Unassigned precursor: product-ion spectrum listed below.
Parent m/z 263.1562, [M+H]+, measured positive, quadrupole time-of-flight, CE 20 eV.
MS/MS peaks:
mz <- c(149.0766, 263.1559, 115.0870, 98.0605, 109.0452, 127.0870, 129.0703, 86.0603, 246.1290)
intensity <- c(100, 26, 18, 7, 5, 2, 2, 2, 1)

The [M+H]+ assignment implies a neutral mass of 263.1562 - 1.0073 = 262.1489 Da.
Mass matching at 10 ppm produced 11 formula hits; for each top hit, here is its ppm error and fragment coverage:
C12H20F2N2O2 -1.4 ppm, 21%
C15H19FN2O +3.0 ppm, 99%
C8H16F2N8 +8.9 ppm, 78%
C10H22N4O2S +9.8 ppm, 21%
C12H23FN2OS -9.9 ppm, 21%
The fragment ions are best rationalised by C15H19FN2O (delta +3.0 ppm, RDBE 7).
Fragment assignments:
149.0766 C10H10F+, loss of C5H10N2O
115.0870 C5H11N2O+, loss of C10H9F
109.0452 C7H6F+, loss of C8H14N2O; fluorobenzyl
98.0605 C5H8NO+, loss of C10H12FN
Which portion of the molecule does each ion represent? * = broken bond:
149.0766 *CC1CC1c1ccc(F)cc1
115.0870 *N1CCC(C(N)=O)C1
109.0452 *C(*)c1ccc(F)cc1
Answer: 1-{[2-(4-fluorophenyl)cyclopropyl]methyl}pyrrolidine-3-carboxamide; C15H19FN2O; NC(=O)C1CCN(CC2CC2c2ccc(F)cc2)C1
